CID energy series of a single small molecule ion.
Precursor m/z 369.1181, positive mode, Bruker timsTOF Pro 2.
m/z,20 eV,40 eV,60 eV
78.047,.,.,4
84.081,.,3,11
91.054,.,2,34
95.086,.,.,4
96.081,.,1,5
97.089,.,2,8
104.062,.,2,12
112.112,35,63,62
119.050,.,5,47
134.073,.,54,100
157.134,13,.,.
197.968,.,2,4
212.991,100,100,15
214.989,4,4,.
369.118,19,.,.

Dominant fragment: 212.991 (C9H10BrO+) at low energy, 134.073 (C9H10O+) at high energy.
Q: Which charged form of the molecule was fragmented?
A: [M+H]+
Q: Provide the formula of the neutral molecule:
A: C17H25BrN2O2
Q: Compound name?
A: N-[1-(3-bromo-4-methoxyphenyl)ethyl]-3,3-dimethylpiperidine-2-carboxamide
Q: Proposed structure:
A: COc1ccc(C(C)NC(=O)C2NCCCC2(C)C)cc1Br
